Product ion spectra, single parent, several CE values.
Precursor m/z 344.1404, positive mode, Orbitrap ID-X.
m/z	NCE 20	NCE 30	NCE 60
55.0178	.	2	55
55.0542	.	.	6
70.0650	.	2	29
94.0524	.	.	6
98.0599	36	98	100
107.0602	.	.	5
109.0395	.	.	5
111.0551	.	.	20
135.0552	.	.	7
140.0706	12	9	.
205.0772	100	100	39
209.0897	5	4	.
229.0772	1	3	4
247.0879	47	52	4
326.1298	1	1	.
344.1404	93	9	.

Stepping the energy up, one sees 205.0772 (C11H10FN2O+) lose its lead to 98.0599 (C5H8NO+).
Fragmented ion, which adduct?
[M+H]+
Peak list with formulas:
247.0879 C13H12FN2O2+, 205.0772 C11H10FN2O+, 140.0706 C7H10NO2+, 111.0551 C5H7N2O+, 98.0599 C5H8NO+, 70.0650 C4H8N+, 55.0178 C3H3O+
Q: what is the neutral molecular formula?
C18H18FN3O3
Annotated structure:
O=C(CC1CCCC(=O)N1)Nc1ccc(Oc2ccccc2F)nc1
